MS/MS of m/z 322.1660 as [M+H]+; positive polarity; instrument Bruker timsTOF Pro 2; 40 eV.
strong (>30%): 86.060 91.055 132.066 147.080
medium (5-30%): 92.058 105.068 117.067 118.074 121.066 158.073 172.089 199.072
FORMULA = C17H23NO5
GROUPS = carboxylic acid; amide; methoxy; benzene ring; morpholine
SMILES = COc1ccc(CCCCC(=O)N2CCOC(C(=O)O)C2)cc1
